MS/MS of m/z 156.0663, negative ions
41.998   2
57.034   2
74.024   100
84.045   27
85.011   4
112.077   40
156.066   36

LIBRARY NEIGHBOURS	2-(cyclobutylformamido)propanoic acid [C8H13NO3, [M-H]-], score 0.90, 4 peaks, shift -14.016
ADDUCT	[M-H]-
FORMULA	C7H11NO3
DIAGNOSTIC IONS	74.024 = glycinate
SMILES	O=C(O)CNC(=O)C1CCC1
INSTRUMENT	Orbitrap ID-X
COLLISION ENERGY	30% (normalized)
